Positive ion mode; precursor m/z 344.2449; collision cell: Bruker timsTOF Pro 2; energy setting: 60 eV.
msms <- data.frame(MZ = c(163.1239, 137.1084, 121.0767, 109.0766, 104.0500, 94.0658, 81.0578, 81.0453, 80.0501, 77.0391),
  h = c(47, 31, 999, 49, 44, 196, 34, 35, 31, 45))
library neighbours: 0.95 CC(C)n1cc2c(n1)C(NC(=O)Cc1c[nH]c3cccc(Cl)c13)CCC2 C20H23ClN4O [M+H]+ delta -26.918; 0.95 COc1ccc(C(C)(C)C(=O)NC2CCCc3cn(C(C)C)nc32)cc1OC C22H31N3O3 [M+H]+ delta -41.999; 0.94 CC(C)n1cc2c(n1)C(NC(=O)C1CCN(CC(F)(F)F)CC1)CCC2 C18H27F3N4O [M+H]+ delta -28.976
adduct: [M+H]+
formula: C19H29N5O
groups: amide; pyrazole
smiles: CCn1nc(C)c(CC(=O)NC2CCCc3cn(C(C)C)nc32)c1C
